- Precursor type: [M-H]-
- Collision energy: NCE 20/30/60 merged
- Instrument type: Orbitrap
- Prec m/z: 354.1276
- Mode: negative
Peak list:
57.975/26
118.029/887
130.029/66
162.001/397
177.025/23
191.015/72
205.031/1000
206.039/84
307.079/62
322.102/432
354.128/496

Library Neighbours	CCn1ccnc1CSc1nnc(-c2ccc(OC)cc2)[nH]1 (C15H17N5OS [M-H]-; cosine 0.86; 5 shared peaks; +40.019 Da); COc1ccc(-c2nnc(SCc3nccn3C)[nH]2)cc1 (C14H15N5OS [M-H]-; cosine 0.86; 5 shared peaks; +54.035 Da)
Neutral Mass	355.1354
Formula	C19H21N3O2S
Groups	methoxy; thioether; benzene ring
Smiles	COc1ccc(-c2nc(SCC(Cc3ccccc3)OC)n[nH]2)cc1
